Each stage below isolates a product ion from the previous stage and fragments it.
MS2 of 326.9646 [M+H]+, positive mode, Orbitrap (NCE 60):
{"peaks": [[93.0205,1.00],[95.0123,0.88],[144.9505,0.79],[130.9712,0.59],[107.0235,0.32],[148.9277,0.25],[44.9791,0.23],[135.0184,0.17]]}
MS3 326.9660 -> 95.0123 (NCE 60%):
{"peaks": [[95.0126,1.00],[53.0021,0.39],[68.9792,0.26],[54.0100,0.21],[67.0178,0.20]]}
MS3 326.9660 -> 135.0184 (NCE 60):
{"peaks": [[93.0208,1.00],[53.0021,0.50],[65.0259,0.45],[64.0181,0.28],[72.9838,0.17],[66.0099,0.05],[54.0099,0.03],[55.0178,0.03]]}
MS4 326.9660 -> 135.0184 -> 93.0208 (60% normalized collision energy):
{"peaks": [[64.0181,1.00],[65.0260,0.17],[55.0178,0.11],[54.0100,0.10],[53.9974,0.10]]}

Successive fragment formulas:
C12H8ClN2O3S2+ -(C6H5ClOS2)-> C6H3N2O2+ -(CNO)-> C5H3NO+
{"formula": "C12H7ClN2O3S2", "smiles": "O=C(CSc1nnc(-c2ccco2)o1)c1ccc(Cl)s1"}
